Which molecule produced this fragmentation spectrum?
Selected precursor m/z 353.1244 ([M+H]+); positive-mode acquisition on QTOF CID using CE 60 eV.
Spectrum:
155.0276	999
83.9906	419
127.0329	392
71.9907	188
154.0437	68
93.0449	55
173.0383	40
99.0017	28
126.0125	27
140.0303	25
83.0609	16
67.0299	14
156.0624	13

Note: [M+H]+ assumed; M = 353.1244 - 1.0073 = 352.1171 Da.
Elemental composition C16H18F2N4OS (+0.5 ppm, RDBE 9), picked from 91 formulas within 10 ppm.
Observed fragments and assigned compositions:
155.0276 C6H7N2OS+, loss of C10H12F2N2
154.0437 C6H8N3S+, loss of C10H11F2NO
127.0329 C5H7N2S+, loss of C11H12F2N2O
93.0449 C5H5N2+, loss of C11H14F2N2OS
83.9906 C3H2NS+, loss of C13H17F2N3O
Fragmentation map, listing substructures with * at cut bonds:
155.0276 *C(=O)c1csc(NCC)n1
127.0329 *c1csc(NCC)n1
83.9906 *c1csc(*)n1
Structure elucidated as CCNc1nc(C(=O)N2CCN(c3cc(F)ccc3F)CC2)cs1; its formula is C16H18F2N4OS.
